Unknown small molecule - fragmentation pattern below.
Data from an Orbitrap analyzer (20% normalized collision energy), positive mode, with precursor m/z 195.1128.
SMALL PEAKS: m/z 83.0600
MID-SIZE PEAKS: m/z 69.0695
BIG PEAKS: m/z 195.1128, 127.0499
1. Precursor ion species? [M+H]+
2. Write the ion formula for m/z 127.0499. C5H7N2O2+
3. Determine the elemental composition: C10H14N2O2
4. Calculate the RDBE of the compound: 5
5. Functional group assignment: carboxylic acid, pyrazole
6. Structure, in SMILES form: Cc1c(C(=O)O)cnn1C1CCCC1
